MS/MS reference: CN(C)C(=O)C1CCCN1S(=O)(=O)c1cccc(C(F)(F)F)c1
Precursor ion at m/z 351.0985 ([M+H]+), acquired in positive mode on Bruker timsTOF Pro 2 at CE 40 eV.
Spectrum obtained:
MZ;Int.
145.027;100
173.033;30
208.989;44
210.985;3
278.046;33
280.045;3
Ion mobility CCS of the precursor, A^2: 171.0
